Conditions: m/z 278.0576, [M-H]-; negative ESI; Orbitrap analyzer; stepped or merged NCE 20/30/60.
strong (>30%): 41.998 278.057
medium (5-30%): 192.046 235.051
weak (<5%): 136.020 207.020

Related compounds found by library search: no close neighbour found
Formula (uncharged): C12H10FN3O4
Motif-indicating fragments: 41.998 = cyanate
Ontology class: Organoheterocyclic compounds > Azolidines > Imidazolidines
Structure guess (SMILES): NC(=O)C1CC2(NC(=O)NC2=O)c2cc(F)ccc2O1
Identified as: Fidarestat
